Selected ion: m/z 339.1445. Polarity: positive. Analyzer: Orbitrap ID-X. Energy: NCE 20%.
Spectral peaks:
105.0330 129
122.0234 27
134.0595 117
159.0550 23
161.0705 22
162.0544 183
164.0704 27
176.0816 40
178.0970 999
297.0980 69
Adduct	[M+H]+
Neutral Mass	338.1379
Precursor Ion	C18H19N4O3+
Fragments	178.0970 C9H12N3O+, 162.0544 C9H8NO2+, 105.0330 C7H5O+
Formula	C18H18N4O3
Rdbe	12
Smiles	CC(=O)Nc1ccc(C=NNC(=O)CNC(=O)c2ccccc2)cc1
Name	N-(2-{2-[4-(acetylamino)benzylidene]hydrazino}-2-oxoethyl)benzamide
